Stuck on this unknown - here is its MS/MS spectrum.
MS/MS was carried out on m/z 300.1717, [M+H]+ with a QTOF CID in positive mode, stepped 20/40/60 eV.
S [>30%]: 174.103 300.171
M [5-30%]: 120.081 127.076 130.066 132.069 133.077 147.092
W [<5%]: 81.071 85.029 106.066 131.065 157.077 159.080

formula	C17H21N3O2
smiles	Cc1ccccc1-n1nccc1NC(=O)CCC1CCCO1
name	N-[1-(2-methylphenyl)-1H-pyrazol-5-yl]-3-(oxolan-2-yl)propanamide
